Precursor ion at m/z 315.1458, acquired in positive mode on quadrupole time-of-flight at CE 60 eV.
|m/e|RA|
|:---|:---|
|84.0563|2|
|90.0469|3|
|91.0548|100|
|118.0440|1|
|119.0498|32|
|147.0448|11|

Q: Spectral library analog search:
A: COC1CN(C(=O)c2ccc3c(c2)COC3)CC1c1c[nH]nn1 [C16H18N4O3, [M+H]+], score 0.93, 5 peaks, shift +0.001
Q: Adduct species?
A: [M+H]+
Q: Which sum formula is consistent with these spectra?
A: C16H18N4O3
Q: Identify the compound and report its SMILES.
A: Cn1ncnc1C1COCCN1C(=O)c1ccc2c(c1)COC2
